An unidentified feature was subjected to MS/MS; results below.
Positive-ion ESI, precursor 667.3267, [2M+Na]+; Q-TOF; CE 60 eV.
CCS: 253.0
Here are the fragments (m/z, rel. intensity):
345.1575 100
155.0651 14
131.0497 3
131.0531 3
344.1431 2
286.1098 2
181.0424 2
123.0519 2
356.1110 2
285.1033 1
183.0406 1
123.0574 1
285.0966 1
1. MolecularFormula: C20H22N2O2
2. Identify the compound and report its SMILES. CC1CC(C(=O)Nc2ccccc2Cc2ccccc2)CC(=O)N1
